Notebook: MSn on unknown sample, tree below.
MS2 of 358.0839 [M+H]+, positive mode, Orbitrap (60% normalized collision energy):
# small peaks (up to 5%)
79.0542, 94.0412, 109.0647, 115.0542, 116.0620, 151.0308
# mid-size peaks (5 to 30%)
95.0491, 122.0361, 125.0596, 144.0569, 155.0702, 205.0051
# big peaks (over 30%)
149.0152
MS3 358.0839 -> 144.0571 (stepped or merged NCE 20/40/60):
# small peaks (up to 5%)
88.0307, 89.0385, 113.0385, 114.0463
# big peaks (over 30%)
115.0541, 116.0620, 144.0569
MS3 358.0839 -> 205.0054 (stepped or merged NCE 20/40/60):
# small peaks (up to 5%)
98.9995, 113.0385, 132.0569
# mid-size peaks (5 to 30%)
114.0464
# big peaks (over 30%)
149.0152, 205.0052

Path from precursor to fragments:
C19H17ClNO4+ -(C8H11NO2)-> C11H6ClO2+
Question: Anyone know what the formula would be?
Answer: C19H16ClNO4
Question: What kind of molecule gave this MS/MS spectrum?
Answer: Benzenoids > Benzene and substituted derivatives > Anilides
Question: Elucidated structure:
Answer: c1c(NC(=O)c2ccc(-c3ccc(Cl)cc3)o2)cc(OC)cc1OC
